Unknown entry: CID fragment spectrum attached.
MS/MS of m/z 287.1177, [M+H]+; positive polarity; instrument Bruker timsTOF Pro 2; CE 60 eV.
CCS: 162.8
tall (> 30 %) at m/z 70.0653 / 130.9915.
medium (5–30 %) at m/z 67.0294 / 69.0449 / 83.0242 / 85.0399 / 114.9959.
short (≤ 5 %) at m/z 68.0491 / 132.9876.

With [M+H]+ as the ion type, we get M = 287.1177 - 1.0073 = 286.1104.
Of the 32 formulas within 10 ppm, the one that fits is C11H18N4O3S (+1.6 ppm, RDBE 5).
My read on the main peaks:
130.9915 C3H3N2O2S+, loss of C8H16N2O
114.9959 C3H3N2OS+, loss of C8H16N2O2
83.0242 C3H3N2O+, loss of C8H16N2O2S
70.0653 C4H8N+, loss of C7H11N3O3S
67.0294 C3H3N2+, loss of C8H16N2O3S
Fragment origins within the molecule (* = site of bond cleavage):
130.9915 *n1cc(S(*)(=O)=O)cn1
70.0653 *CN(*)C1CC1
67.0294 *c1cnn(*)c1
In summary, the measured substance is CC(C)n1cc(S(=O)(=O)N(CC(N)=O)C2CC2)cn1, of composition C11H18N4O3S.
